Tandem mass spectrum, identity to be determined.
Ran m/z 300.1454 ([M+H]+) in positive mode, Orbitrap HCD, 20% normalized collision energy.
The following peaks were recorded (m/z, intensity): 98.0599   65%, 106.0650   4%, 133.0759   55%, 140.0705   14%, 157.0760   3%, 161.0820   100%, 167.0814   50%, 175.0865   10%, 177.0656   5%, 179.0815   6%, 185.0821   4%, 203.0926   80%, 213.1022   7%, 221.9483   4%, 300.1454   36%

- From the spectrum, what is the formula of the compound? C15H17N5O2
- Structure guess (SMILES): C1(=O)CCCC(CC(=O)Nc2cn(-c3ccccc3)nn2)N1
